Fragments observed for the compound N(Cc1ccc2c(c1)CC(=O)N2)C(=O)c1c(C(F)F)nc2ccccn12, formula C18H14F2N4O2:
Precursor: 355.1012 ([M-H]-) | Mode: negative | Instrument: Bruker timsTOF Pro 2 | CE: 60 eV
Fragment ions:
large (over 30%): 147.036
medium (5 to 30%): 127.030 144.045 167.042
Collision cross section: 186.3
